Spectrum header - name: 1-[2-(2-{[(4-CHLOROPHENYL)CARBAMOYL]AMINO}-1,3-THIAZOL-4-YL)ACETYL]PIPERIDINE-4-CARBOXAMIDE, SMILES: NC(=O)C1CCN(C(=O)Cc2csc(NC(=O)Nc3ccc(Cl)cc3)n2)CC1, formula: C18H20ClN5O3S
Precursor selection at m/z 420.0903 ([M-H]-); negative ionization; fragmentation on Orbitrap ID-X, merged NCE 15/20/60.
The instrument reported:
57.975	33
65.998	2
97.994	2
127.087	2
138.996	14
194.092	2
267.092	100
420.092	3
